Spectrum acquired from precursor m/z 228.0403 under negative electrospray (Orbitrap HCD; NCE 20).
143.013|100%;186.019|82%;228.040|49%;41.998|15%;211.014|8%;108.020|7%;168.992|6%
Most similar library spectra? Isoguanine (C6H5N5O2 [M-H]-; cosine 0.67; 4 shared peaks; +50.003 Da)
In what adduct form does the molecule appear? [M-H]-
Calculate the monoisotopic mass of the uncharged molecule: 229.0479
Neutral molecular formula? C6H8ClN7O
Formula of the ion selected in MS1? C6H7ClN7O-
Class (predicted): Organoheterocyclic compounds > Diazines > Pyrazines
Library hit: Amiloride
What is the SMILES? NC(N)=NC(=O)c1nc(Cl)c(N)nc1N
